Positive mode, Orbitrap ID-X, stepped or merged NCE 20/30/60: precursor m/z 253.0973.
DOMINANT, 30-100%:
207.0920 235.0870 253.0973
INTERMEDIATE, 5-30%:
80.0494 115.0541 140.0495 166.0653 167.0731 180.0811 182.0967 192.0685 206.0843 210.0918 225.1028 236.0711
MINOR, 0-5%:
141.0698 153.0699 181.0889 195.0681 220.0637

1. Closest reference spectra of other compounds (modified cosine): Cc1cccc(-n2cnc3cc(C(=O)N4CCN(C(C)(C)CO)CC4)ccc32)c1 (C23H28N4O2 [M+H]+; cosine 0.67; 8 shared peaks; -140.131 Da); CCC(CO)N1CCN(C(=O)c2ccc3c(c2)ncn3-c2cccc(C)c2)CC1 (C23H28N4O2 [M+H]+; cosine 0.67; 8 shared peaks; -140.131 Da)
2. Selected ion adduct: [M+H]+
3. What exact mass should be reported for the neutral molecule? 252.0899
4. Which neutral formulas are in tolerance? C15H12N2O2 (+0.6 ppm), C7H13F5N2O2 (+1.2 ppm), C10H15F3N2S (-3.1 ppm); 11 CHNOPSFCl formulas within 5 ppm
5. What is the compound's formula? C15H12N2O2
6. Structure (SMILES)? Cn1cccc1C=C1C(=O)NC(=O)c2ccccc21
